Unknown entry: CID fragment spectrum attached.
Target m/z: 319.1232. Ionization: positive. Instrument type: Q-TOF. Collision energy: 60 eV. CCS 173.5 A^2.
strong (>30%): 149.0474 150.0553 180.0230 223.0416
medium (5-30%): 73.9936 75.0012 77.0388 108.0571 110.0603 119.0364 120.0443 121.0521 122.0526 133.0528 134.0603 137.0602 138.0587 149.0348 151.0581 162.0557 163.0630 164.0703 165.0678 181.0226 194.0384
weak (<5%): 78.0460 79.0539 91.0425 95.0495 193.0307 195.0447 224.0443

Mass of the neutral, [M+H]+ basis: 319.1232 - 1.0073 = 318.1159 Da
Even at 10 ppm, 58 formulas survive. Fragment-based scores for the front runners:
C12H19FN4O3S -0.8 ppm, 90%
C13H23N2O3PS -2.4 ppm, 89%
C15H18N4O2S +2.8 ppm, 96%
C10H19ClN8S +5.4 ppm, 91%
The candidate C15H18N4O2S wins on explained fragment intensity; error +2.8 ppm, RDBE 9.
Fragments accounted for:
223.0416 C9H9N3O2S+, loss of C6H10N
194.0384 C8H8N3OS+, loss of C7H11NO
137.0602 C8H9O2+, loss of C7H10N4S
95.0495 C6H7O+, loss of C9H12N4OS
79.0539 C6H7+, loss of C9H12N4O2S
78.0460 C6H6+, loss of C9H13N4O2S
77.0388 C6H5+, loss of C9H14N4O2S; phenyl
Candidate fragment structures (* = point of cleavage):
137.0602 *c1ccc(OC)cc1OC
The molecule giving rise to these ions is COc1ccc(-c2nnc(SC(C)CCC#N)[nH]2)c(OC)c1 (C15H18N4O2S).
